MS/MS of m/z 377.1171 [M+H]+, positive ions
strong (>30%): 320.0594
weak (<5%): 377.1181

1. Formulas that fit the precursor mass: C18H20N2O5S (+1.4 ppm), C17H22ClFO6 (+2.5 ppm), C14H19F2N4O4P (-3.7 ppm), C11H25N2O8PS (+7.7 ppm), C14H16N8O3S (+8.6 ppm); 135 CHNOPSFCl formulas within 10 ppm
2. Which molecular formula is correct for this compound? C18H20N2O5S
3. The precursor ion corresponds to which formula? C18H21N2O5S+
4. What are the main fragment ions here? 320.0594 C15H14NO5S+
5. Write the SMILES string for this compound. COc1ccc(S(=O)(=O)Nc2cccc(C(=O)NC3CC3)c2)cc1OC
6. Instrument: Bruker timsTOF Pro 2
7. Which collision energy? 20 eV
8. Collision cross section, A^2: 201.6
